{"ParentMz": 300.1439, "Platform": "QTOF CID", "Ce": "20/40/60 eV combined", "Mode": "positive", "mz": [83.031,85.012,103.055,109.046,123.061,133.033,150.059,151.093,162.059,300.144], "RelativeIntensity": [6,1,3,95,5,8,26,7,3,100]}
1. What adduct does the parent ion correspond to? [M+H]+
2. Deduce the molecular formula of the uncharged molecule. C15H22FNO2S
3. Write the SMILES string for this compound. CC(C)(CNC1CCCS(=O)(=O)C1)c1cccc(F)c1
